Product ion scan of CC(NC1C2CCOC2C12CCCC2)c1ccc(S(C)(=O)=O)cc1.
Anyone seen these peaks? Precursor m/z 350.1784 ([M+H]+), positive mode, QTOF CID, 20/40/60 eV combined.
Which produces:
77.0390 24
83.0495 36
91.0546 33
93.0702 23
121.0654 100
151.1123 95
183.0479 50
350.1790 81
CCS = 189.1
